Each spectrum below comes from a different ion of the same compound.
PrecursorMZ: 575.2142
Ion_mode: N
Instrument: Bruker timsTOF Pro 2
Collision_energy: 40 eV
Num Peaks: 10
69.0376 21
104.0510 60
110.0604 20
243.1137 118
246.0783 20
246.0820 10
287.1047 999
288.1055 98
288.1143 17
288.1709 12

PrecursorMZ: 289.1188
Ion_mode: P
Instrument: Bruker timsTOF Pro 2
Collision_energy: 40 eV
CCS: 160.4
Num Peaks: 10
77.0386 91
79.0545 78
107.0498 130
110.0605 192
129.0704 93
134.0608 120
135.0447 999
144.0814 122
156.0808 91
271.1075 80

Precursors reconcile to 288.1107 from 575.2142 as [2M-H]-; 288.1115 from 289.1188 as [M+H]+.
Neutral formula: C15H16N2O4. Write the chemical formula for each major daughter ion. from the [M+H]+ precursor, 135.0447 C8H7O2+, 134.0608 C8H8NO+, 110.0605 C6H8NO+, 107.0498 C7H7O+, 77.0386 C6H5+. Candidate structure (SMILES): Cc1noc(C)c1CC(=O)NCc1cccc(C(=O)O)c1.
